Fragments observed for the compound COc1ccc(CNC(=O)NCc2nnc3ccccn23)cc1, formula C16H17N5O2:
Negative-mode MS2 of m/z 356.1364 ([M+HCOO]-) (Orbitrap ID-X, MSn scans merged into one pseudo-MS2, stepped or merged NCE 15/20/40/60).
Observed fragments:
m/z = 41.0144; 44.9977; 91.0301; 118.0410; 134.0612; 147.0676; 162.0560; 173.0468; 191.0825; 310.1309
RelativeIntensity = 4; 93; 10; 100; 4; 23; 5; 22; 22; 49
